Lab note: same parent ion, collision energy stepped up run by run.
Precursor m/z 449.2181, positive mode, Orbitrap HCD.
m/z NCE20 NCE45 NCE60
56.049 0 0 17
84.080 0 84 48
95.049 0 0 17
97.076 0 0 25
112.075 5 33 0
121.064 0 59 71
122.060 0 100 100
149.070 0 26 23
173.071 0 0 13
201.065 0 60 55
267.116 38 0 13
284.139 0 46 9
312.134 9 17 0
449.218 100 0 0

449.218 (C25H29N4O4+) rules the low-energy spectrum, and 122.060 (C7H8NO+) rules the high-energy one.
Adduct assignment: [M+H]+. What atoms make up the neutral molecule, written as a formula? C25H28N4O4. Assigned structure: COc1ccc(-n2nc(N3CCCC(C(=O)NCc4cccc(OC)c4)C3)ccc2=O)cc1. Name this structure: 1-[1-(4-METHOXYPHENYL)-6-OXO-1,6-DIHYDROPYRIDAZIN-3-YL]-N-[(3-METHOXYPHENYL)METHYL]PIPERIDINE-3-CARBOXAMIDE.
